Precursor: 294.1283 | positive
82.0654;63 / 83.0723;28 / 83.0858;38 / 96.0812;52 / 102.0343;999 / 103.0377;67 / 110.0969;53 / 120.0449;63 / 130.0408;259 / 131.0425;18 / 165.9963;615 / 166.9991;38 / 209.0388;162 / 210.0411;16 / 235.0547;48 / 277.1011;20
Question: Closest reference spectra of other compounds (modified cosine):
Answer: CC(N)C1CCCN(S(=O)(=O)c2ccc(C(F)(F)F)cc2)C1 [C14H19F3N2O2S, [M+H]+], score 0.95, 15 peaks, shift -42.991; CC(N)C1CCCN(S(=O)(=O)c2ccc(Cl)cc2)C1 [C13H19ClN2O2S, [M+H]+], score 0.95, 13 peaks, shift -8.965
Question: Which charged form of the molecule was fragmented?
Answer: [M+H]+
Question: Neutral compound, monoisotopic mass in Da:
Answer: 293.1198
Question: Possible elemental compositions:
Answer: C12H24NO3PS (-1.5 ppm), C22H15N (+2.0 ppm), C14H19N3O2S (+4.2 ppm), C11H17F2N3O4 (+7.9 ppm); 29 CHNOPSFCl formulas within 10 ppm
Question: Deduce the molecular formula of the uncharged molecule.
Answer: C14H19N3O2S
Question: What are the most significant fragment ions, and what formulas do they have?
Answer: 235.0547 C11H11N2O2S+; 209.0388 C9H9N2O2S+; 165.9963 C7H4NO2S+; 110.0969 C7H12N+; 102.0343 C7H4N+; 96.0812 C6H10N+; 83.0858 C6H11+; 82.0654 C5H8N+
Question: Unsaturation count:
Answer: 7
Question: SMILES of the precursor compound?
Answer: CC(N)C1CCCN(S(=O)(=O)c2cccc(C#N)c2)C1
Question: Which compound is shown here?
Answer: 3-{[3-(1-aminoethyl)piperidin-1-yl]sulfonyl}benzonitrile
Question: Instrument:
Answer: Bruker timsTOF Pro 2
Question: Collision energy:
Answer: 40 eV
